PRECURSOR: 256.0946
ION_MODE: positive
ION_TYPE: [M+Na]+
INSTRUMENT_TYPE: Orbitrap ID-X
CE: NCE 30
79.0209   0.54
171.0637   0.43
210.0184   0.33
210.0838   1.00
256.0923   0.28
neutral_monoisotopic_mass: 233.1052
Formulas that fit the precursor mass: C13H15NO3 (+0.8 ppm), C11H17F2NS (+1.7 ppm), C6H15N7OS (-2.1 ppm), C10H16FNO4 (-4.1 ppm), C8H16ClN5O (+4.5 ppm)
Formula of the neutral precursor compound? C13H15NO3
Precursor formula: C13H15NNaO3+
Which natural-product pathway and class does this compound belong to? Alkaloids > Pseudoalkaloids > Isoindole alkaloids
Identify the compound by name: (2R)-3-methyl-2-(1-oxo-2,3-dihydro-1H-isoindol-2-yl)butanoic acid
Tentative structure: CC(C)C(C(=O)O)N1Cc2ccccc2C1=O
